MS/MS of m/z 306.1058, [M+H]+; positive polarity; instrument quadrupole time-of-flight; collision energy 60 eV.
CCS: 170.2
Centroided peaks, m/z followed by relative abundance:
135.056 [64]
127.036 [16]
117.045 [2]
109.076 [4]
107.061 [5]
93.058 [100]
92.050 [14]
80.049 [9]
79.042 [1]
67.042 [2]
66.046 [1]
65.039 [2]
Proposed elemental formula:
C15H13F2N3O2
Identify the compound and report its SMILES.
c12c(F)cc(F)cc1OCC2NC(=O)NCc1cccnc1
So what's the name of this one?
3-(4,6-difluoro-2,3-dihydro-1-benzofuran-3-yl)-1-[(pyridin-3-yl)methyl]urea
